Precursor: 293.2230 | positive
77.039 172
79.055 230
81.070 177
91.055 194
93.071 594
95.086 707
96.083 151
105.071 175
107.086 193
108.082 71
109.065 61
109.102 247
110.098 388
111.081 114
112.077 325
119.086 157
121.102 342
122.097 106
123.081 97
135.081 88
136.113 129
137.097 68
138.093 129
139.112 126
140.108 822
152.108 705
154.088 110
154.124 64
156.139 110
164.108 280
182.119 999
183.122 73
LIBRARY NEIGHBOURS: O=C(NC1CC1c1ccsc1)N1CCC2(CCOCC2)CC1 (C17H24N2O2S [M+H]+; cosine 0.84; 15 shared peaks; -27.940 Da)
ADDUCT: [M+H]+
NEUTRAL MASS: 292.2151
FORMULA: C17H28N2O2
RDBE: 5
SMILES: O=C(NC1CC12CCCC2)N1CCC2(CCOCC2)CC1
NAME: N-{spiro[2.4]heptan-1-yl}-3-oxa-9-azaspiro[5.5]undecane-9-carboxamide
INSTRUMENT: Bruker timsTOF Pro 2
COLLISION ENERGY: 40 eV
CCS: 177.8
